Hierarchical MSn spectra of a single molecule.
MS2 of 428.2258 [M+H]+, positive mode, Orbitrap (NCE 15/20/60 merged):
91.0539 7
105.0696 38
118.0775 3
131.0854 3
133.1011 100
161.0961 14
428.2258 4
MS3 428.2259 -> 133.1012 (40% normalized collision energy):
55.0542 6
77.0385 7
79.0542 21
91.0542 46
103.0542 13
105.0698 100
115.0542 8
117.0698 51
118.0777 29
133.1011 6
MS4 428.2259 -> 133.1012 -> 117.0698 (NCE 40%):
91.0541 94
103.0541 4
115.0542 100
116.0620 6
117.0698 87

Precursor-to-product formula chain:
C25H34NO3S+ -(C15H21NO3S)-> C10H13+ -(CH4)-> C9H9+
Which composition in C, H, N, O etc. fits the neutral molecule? C25H33NO3S. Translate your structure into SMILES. c1(C(C)(C)C)ccc(C(=O)N(Cc2ccc(C(C)C)cc2)C2CCS(=O)(=O)C2)cc1.
